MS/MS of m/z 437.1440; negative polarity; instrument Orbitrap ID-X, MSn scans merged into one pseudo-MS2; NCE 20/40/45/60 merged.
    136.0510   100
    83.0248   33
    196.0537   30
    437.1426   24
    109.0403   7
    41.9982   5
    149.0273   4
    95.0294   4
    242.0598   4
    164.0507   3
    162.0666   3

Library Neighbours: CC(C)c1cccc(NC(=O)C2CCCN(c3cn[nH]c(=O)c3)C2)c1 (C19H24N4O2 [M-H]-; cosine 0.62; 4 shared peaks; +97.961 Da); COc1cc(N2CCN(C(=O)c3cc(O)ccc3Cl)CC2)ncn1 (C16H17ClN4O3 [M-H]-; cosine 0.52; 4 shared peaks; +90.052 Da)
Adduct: [M-H]-
Neutral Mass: 438.1526
Formula: C23H23FN4O2S
Smiles: CC(NC(=O)c1ccc(Oc2nccnc2N2CCSCC2)cc1)c1ccc(F)cc1
